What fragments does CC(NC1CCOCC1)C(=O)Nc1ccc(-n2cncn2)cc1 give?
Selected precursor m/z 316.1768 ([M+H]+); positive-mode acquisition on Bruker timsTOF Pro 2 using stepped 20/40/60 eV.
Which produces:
67.054 ... 4 (C5H7+)
84.081 ... 27 (C5H10N+)
85.065 ... 4 (C5H9O+)
128.108 ... 100 (C7H14NO+)
134.072 ... 2
161.083 ... 17 (C8H9N4+)
173.083 ... 28 (C9H9N4+)
232.120 ... 2 (C11H14N5O+)
244.120 ... 6 (C12H14N5O+)
316.176 ... 34 (C16H22N5O2+)
Ion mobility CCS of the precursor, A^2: 187.0
